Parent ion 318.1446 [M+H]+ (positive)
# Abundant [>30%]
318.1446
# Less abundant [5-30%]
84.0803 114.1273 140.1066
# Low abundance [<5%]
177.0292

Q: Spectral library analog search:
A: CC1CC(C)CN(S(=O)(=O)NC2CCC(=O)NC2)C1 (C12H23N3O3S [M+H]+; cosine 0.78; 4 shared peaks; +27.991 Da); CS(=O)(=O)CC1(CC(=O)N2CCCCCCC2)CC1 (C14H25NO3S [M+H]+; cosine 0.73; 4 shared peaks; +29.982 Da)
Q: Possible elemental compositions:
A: C14H21F2N3OS (-0.1 ppm), C11H20ClN7O2 (+2.0 ppm), C17H20FN3S (+3.6 ppm), C16H22ClF2NO (+4.8 ppm); 20 CHNOPSFCl formulas within 5 ppm
Q: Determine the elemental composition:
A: C14H21F2N3OS
Q: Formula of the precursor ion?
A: C14H22F2N3OS+
Q: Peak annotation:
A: 177.0292 C6H7F2N2S+, 140.1066 C8H14NO+, 114.1273 C7H16N+, 84.0803 C5H10N+
Q: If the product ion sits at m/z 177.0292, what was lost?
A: C8H15NO
Q: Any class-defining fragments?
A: 84.0803 = tetrahydropyridinium (piperidine type)
Q: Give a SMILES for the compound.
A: CC1CCCN(C(=O)Cc2csc(NCC(F)F)n2)C1C
Q: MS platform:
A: Orbitrap ID-X
Q: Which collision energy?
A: NCE 20%
